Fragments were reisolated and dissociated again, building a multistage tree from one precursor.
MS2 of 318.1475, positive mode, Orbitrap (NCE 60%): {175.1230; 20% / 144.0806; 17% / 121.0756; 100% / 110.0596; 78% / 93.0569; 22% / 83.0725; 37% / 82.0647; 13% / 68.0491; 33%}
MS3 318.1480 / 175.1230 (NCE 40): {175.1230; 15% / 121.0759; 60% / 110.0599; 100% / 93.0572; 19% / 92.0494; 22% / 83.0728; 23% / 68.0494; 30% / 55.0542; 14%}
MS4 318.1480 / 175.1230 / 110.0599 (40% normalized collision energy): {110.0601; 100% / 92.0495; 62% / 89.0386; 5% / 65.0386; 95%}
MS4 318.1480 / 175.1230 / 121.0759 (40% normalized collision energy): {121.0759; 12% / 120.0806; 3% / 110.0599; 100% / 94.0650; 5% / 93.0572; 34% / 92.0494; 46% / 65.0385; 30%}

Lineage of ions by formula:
C16H21ClN5+, minus C5H6ClN3 gives C11H15N2+, minus C4H6 gives C7H9N2+
What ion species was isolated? [M+H]+
Formula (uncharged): C16H20ClN5
Translate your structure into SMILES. c1cccnc1CN1CCC(N(C)c2ncc(Cl)cn2)CC1
